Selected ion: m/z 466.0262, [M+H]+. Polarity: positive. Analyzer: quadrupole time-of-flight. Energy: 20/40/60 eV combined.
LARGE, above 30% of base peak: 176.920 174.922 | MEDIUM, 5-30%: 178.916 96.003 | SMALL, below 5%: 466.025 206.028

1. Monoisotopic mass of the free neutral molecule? 465.0180
2. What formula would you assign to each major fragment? 174.922 C5H4BrS+, 96.003 C5H4S+
3. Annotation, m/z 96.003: C5H4S+
4. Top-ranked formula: C19H20BrN3O2S2
5. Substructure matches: amide, lactam, tertiary amine, thioether, benzene ring, piperazine, thiophene
6. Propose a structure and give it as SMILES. O=C1CCSc2ccc(C(=O)N3CCN(Cc4ccc(Br)s4)CC3)cc2N1
7. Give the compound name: 7-{4-[(5-bromothiophen-2-yl)methyl]piperazine-1-carbonyl}-2,3,4,5-tetrahydro-1,5-benzothiazepin-4-one
